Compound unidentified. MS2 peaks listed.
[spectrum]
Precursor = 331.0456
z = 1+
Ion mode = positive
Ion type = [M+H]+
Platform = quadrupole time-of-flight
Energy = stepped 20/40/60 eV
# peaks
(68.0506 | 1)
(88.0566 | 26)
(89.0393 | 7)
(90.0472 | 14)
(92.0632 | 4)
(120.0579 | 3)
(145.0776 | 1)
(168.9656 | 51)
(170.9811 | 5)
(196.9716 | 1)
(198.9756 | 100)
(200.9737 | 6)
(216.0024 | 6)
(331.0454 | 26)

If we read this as [M+H]+, the neutral should be 331.0456 - 1.0073 = 330.0383 Da.
The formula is C13H16BrFN2O2 (+1.2 ppm, RDBE 6).
Reading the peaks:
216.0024 C8H11BrNO+, loss of C5H6FNO
198.9756 C8H8BrO+, loss of C5H9FN2O
90.0472 C4H7FO+, loss of C9H10BrN2O
89.0393 C4H6FO+, loss of C9H11BrN2O
88.0566 C4H7FN+, loss of C9H10BrNO2
Product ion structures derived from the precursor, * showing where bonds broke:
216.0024 *NCc1cc(Br)ccc1OC
198.9756 *Cc1cc(Br)ccc1OC
88.0566 *C1CC(F)CN1
The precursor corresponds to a C13H16BrFN2O2 species with structure COc1ccc(Br)cc1CNC(=O)C1CC(F)CN1.
